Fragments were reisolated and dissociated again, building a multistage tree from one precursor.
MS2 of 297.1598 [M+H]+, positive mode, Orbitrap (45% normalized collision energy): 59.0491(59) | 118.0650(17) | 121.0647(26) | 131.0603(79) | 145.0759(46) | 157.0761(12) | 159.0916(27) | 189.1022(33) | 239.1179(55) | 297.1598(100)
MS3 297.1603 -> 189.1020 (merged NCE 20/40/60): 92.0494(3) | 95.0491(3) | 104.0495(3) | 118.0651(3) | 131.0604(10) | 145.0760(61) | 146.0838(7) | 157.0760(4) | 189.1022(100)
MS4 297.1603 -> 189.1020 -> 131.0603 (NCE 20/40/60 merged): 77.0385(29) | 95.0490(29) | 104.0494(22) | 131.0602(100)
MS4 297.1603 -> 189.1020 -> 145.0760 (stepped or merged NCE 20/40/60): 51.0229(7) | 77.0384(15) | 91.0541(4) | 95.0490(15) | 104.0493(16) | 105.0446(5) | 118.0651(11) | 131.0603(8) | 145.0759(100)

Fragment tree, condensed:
C18H21N2O2+ -(C7H8O)-> C11H13N2O+ -(C3H6O)-> C8H7N2+
C18H21N2O2+ -(C7H8O)-> C11H13N2O+ -(C2H4O)-> C9H9N2+
Formula	C18H20N2O2
Smiles	COCCn1c(Cc2ccc(OC)cc2)nc2ccccc21
